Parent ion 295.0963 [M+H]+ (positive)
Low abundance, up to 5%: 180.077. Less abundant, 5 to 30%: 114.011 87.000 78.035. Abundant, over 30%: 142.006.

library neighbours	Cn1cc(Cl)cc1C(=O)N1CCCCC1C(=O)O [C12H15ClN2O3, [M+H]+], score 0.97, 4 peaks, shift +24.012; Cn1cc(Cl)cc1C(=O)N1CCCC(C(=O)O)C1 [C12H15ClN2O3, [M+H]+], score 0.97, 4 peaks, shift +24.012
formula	C13H15ClN4O2
precursor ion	C13H16ClN4O2+
smiles	Cc1noc(C2CCN(C(=O)c3cc(Cl)cn3C)C2)n1
instrument	Bruker timsTOF Pro 2
collision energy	40 eV
ccs	163.9
